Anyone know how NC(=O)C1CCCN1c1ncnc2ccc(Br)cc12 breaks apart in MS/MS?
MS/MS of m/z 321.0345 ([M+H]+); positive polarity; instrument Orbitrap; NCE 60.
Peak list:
high (> 30 %)	277.0206 248.9895 247.9814 223.9816 221.9785
mid (5–30 %)	321.0339 304.0078 278.0282 276.0129 258.9861 246.9862 235.9814 234.9861 222.9864 208.9707 207.9628 199.1098 198.1021 197.0945 70.0648
